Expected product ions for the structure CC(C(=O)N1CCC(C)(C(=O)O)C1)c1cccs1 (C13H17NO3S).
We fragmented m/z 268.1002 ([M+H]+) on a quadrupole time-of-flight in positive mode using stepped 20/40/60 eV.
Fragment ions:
large (>30%)	111.0272 / 130.0871 / 268.1011
medium (5-30%)	77.0397 / 84.0819 / 112.0765 / 222.0960
small (<5%)	128.0718
